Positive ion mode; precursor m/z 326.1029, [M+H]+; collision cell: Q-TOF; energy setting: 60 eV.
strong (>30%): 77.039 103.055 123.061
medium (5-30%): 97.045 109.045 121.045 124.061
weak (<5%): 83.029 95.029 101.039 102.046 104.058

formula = C16H17F2NO2S
smiles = Cc1ccc(F)cc1CNc1ccc(F)cc1CS(C)(=O)=O
name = 4-fluoro-N-[(5-fluoro-2-methylphenyl)methyl]-2-(methanesulfonylmethyl)aniline
